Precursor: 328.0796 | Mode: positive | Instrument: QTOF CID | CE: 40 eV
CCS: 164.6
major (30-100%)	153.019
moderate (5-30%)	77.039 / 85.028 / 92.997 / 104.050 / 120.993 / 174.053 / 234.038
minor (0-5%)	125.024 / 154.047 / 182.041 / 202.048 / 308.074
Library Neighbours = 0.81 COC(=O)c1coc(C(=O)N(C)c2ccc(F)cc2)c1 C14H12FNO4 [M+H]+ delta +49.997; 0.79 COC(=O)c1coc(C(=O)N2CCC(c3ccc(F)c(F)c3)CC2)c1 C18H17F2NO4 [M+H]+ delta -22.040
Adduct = [M+H]+
Neutral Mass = 327.0718
Candidate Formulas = C15H12F3NO4 (+1.5 ppm), C9H16F2N5O2PS (-2.2 ppm), C15H18ClNO3S (+8.4 ppm); 74 CHNOPSFCl formulas within 10 ppm
Formula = C15H12F3NO4
Smiles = COC(=O)c1coc(C(=O)N(CC(F)(F)F)c2ccccc2)c1
